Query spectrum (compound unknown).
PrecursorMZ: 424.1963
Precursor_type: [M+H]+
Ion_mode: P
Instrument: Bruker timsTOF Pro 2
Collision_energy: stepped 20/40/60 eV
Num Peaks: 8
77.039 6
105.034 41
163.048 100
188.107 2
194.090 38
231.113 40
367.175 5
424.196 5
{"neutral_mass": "423.1882", "formula": "C20H24F3N5O2", "rdbe": "10", "smiles": "CN(Cc1cn(C)nc1C(F)(F)F)C(=O)NC1CCCN(C(=O)c2ccccc2)C1"}
